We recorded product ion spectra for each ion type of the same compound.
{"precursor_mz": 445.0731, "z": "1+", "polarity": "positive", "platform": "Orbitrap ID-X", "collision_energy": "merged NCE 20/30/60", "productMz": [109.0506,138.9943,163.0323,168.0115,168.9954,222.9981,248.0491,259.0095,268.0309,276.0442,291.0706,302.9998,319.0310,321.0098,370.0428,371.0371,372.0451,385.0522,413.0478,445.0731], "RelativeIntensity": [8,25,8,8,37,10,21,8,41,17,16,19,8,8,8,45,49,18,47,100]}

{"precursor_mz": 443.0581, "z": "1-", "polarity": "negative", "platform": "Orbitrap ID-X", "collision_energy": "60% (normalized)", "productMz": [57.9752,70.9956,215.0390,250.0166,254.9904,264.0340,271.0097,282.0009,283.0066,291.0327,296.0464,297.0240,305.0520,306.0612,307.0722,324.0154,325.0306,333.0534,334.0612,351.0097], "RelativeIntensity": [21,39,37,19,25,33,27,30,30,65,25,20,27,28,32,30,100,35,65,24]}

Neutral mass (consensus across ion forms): 444.0658 from 445.0731 as [M+H]+; 444.0654 from 443.0581 as [M-H]-
formula	C20H17ClN4O4S
fragments	from the [M-H]- precursor, 351.0097 C17H8ClN4OS-
smiles	COC(=O)CC1N=C(c2ccc(Cl)cc2)c2c(sc(C(=O)O)c2C)-n2c(C)nnc21
name	PROTAC BET-binding moiety 2
